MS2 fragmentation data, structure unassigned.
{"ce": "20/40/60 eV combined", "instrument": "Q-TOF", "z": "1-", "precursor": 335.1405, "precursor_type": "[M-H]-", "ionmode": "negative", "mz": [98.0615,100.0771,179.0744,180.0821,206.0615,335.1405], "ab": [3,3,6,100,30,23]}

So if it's [M-H]-, the molecule itself is 335.1405 + 1.0073 = 336.1478 Da.
How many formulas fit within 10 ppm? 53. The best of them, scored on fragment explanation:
C20H20N2O3 +1.1 ppm, 100%
C10H18F2N8O3 +2.3 ppm, 100%
C12H24N4O5S +3.1 ppm, 100%
C13H17FN8O2 +5.7 ppm, 100%
C18H17FN6 -6.2 ppm, 100%
Tie-break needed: C20H20N2O3 = C18H17FN6 on fragment coverage. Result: C20H20N2O3 (+1.1 ppm, RDBE 12).
Top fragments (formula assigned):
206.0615 C14H8NO-, loss of C6H11NO2
180.0821 C13H10N-, loss of C7H9NO3
179.0744 C13H9N-, loss of C7H10NO3
100.0771 C5H10NO-, loss of C15H9NO2
98.0615 C5H8NO-, loss of C15H11NO2
Bond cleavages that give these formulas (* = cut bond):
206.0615 *C(=O)Nc1ccc2c(c1)Cc1ccccc1-2
180.0821 *Nc1ccc2c(c1)Cc1ccccc1-2
179.0744 *Nc1ccc2c(c1)Cc1ccccc1-2
100.0771 *N1CCCC1CO
Taken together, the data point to O=C(Nc1ccc2c(c1)Cc1ccccc1-2)C(=O)N1CCCC1CO (C20H20N2O3).
